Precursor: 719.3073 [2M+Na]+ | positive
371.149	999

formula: C20H20N4O2
precursor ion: C40H40N8NaO4+
instrument: Bruker timsTOF Pro 2
collision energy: 20 eV
ccs: 249.8
